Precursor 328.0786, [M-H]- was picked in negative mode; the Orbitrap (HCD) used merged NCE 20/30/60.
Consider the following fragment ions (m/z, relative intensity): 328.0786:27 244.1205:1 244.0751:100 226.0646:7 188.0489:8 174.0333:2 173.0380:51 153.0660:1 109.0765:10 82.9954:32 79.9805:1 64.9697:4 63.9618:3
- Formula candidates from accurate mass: C14H12FN7S (0.0 ppm), C10H15ClF3N5O2 (-2.3 ppm), C13H19N3O3S2 (-2.8 ppm), C15H14F3NO4 (-4.9 ppm); 34 CHNOPSFCl formulas within 5 ppm
- What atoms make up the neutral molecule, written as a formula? C13H19N3O3S2
- Assign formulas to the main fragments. 244.0751 C9H14N3O3S-, 226.0646 C9H12N3O2S-, 188.0489 C6H10N3O2S-, 173.0380 C6H9N2O2S-, 109.0765 C6H9N2-, 82.9954 C4H3S-, 64.9697 HO2S-, 63.9618 O2S-
- Substructures: alcohol, sulfonamide, thiophene, pyrazole
- Elucidated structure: N(CC(C)(O)c1cccs1)S(=O)(=O)c1c(C)nn(C)c1C
